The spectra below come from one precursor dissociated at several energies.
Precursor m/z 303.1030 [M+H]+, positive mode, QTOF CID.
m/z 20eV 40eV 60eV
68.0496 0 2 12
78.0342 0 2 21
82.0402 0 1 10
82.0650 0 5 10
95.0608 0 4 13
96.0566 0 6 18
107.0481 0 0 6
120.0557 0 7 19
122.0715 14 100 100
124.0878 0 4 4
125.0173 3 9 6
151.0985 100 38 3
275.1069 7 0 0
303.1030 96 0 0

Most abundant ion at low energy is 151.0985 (C7H11N4+); at high energy it is 122.0715 (C6H8N3+).
FRAGMENTS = 151.0985 C7H11N4+; 122.0715 C6H8N3+; 120.0557 C6H6N3+; 96.0566 C4H6N3+; 95.0608 C5H7N2+; 68.0496 C4H6N+
FORMULA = C13H14N6OS
SMILES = s1cccc1-c1noc(CNC2CCc3ncnn3C2)n1
